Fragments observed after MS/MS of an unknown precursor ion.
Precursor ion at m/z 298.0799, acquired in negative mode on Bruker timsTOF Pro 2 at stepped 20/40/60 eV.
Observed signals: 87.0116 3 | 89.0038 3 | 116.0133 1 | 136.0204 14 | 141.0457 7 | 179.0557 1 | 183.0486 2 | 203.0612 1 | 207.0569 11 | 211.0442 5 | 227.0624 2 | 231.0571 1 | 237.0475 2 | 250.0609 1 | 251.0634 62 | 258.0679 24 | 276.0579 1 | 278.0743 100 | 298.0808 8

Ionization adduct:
[M-H]-
Neutral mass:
299.0870
Precursor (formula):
C16H10F2N3O-
Write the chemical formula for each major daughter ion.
278.0743 C16H9FN3O-; 258.0679 C16H8N3O-; 211.0442 C13H6FNO-; 141.0457 C9H5N2-; 136.0204 C7H3FNO-
Which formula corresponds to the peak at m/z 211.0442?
C13H6FNO-
Which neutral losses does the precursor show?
FH (hydrogen fluoride) to 278.0743
So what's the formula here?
C16H11F2N3O
Ring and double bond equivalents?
12
What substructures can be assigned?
amide, benzene ring, pyrazole, aryl fluoride
Candidate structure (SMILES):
O=C(Nc1ccc(F)cc1F)c1cccc(-n2cccn2)c1
